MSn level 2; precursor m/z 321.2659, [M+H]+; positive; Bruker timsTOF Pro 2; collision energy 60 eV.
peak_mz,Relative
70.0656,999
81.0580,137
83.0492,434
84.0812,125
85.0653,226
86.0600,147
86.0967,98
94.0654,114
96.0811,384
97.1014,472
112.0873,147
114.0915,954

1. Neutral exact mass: 320.2576
2. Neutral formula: C18H32N4O
3. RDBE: 5
4. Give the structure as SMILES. CCc1nnc(CN(CC2CCCO2)C2CCC(C)CC2)n1C
5. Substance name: N-[(5-ethyl-4-methyl-4H-1,2,4-triazol-3-yl)methyl]-4-methyl-N-[(oxolan-2-yl)methyl]cyclohexan-1-amine
